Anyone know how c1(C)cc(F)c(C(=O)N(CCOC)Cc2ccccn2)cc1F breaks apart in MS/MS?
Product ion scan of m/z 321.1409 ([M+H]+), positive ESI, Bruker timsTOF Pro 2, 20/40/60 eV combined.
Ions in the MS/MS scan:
m=155.031 i=100 = C8H5F2O+, m=289.115 i=42 = C16H15F2N2O+, m=127.036 i=34 = C7H5F2+, m=321.141 i=31 = C17H19F2N2O2+, m=101.020 i=6, m=92.050 i=5 = C6H6N+, m=107.029 i=4 = C7H4F+
